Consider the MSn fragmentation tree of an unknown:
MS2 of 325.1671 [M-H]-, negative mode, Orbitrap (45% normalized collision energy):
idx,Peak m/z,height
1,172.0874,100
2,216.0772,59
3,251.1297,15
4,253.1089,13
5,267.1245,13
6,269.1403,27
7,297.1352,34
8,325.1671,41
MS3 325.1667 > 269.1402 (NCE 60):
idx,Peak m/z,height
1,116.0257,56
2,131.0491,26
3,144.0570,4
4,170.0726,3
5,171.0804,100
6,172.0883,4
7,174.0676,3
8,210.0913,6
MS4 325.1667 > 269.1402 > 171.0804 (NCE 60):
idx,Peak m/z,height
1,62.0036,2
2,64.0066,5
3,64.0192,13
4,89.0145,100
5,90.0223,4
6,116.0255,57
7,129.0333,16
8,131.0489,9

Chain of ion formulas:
C18H21N4O2- -(C3H4O)-> C15H17N4O- -(C5H8NO)-> C10H9N3-
formula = C18H22N4O2
smiles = O=C(c1ccnc2nc(CC3CC3)[nH]c12)N1CCOCC12CCC2
